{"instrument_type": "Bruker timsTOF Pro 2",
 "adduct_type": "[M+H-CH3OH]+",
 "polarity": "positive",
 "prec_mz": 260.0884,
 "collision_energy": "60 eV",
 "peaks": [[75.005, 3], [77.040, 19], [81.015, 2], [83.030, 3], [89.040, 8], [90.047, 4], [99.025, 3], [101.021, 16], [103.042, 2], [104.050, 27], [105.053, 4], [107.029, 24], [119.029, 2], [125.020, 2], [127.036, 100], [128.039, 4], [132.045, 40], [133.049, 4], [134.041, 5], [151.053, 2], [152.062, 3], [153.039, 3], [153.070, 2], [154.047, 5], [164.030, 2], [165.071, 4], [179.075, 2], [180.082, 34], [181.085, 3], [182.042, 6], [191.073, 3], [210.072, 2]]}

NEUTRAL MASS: 291.1071
PRECURSOR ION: C15H12F2NO+
FRAGMENTS: 182.042 C9H6F2NO+, 180.082 C10H11FNO+, 154.047 C8H6F2N+, 153.039 C8H5F2N+, 134.041 C8H5FN+, 132.045 C8H6NO+, 127.036 C7H5F2+, 107.029 C7H4F+
FORMULA: C16H15F2NO2
GROUPS: amide, methoxy, benzene ring
SMILES: COC(C(=O)Nc1cccc(C(F)F)c1)c1ccccc1
NAME: N-[3-(difluoromethyl)phenyl]-2-methoxy-2-phenylacetamide
